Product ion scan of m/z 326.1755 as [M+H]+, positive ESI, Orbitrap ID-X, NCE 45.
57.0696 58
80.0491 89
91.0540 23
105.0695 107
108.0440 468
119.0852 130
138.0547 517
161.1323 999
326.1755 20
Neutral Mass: 325.1678
Formula: C20H23NO3
Smiles: CC(C)Cc1ccc(C(C)C(=O)Nc2ccc3c(c2)OCO3)cc1
